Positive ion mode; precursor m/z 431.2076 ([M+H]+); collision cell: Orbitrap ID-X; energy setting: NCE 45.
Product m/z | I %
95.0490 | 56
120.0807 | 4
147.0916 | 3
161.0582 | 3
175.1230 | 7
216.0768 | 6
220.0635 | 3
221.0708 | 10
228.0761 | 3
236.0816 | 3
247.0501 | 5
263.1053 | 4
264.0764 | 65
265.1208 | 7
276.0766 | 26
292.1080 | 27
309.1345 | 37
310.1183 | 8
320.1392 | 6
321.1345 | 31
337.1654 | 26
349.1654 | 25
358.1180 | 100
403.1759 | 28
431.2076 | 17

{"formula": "C25H26N4O3", "groups": "amide, aniline nitrogen, benzene ring, furan, pyrimidine", "smiles": "CCN(CC)c1nc2cc(C(=O)NCc3ccc(C)o3)ccc2c(=O)n1-c1ccccc1"}
